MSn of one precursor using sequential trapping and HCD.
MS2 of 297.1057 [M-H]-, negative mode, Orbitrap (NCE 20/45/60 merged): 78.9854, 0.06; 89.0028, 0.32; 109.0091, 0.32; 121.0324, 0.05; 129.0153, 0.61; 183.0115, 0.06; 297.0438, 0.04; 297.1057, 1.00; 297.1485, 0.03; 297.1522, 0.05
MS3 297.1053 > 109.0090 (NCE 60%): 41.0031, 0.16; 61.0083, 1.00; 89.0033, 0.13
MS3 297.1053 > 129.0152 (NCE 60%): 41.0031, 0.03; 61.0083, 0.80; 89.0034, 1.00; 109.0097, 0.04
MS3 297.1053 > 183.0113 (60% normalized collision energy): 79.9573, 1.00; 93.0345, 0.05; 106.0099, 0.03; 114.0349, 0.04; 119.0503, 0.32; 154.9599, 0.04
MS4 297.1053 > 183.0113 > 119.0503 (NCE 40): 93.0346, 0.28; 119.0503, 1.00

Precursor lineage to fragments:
C14H15F2N2O3- -(C8H13FN2O2)-> C6H2FO-
C14H15F2N2O3- -(C8H12N2O2)-> C6H3F2O-
Formula	C14H16F2N2O3
Name	2,6-difluoro-3-hydroxy-N-[1-(2-oxopyrrolidin-1-yl)propan-2-yl]benzamide
Smiles	CC(CN1CCCC1=O)NC(=O)c1c(F)ccc(O)c1F
